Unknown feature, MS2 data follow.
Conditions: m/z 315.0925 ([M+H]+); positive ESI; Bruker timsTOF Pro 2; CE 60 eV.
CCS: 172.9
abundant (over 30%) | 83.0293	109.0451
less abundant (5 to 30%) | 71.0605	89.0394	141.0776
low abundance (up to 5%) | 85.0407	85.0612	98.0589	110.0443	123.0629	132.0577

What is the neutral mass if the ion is [M+H]+? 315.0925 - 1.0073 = 314.0852 Da.
Exam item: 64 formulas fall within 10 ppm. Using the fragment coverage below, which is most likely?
C10H9F3N8O +0.3 ppm, 99%
C12H12F6N2O -0.5 ppm, 99%
C12H15FN4O3S +1.1 ppm, 99%
While C12H15FN4O3S and C10H9F3N8O explain an equal share of the peaks, the assignment goes to C12H15FN4O3S (+1.1 ppm, RDBE 7).
Fragment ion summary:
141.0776 C5H9N4O+, loss of C7H7FO2S
109.0451 C7H6F+, loss of C5H10N4O3S; fluorobenzyl
85.0407 C3H5N2O+, loss of C9H11FN2O2S
Explained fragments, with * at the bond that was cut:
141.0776 *NCc1nc(N(C)C)no1
109.0451 *c1ccc(C)c(F)c1
85.0407 *Cc1nc(*)no1
The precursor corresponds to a C12H15FN4O3S species with structure Cc1ccc(S(=O)(=O)NCc2nc(N(C)C)no2)cc1F.
